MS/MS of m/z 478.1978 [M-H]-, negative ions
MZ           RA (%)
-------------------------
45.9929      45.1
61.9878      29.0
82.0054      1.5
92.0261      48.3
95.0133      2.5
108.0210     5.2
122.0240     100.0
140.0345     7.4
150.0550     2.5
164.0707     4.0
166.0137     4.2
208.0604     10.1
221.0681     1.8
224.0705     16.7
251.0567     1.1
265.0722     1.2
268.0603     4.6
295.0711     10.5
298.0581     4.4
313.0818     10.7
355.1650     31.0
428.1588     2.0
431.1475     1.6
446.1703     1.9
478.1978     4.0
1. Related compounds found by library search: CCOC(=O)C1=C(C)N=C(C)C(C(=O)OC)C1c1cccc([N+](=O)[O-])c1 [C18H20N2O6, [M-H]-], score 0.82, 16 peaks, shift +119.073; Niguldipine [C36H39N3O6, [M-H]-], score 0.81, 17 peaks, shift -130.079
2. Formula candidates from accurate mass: C29H34ClNOS (+0.2 ppm), C26H29N3O6 (-1.2 ppm), C19H34F5N3OS2 (-2.6 ppm), C27H25N7O2 (-4.0 ppm), C14H26F5N9O4 (+4.8 ppm); 110 CHNOPSFCl formulas within 5 ppm
3. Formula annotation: C26H29N3O6
4. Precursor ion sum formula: C26H28N3O6-
5. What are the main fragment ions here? 355.1650 C20H23N2O4-, 122.0240 C6H4NO2-, 45.9929 NO2-
6. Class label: Hydropyridines
7. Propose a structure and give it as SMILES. COC(=O)C1=C(C)NC(C)=C(C(=O)OCCN(C)Cc2ccccc2)C1c1cccc([N+](=O)[O-])c1
8. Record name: Nicardipine
9. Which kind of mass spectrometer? Orbitrap ID-X
10. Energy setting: NCE 30%
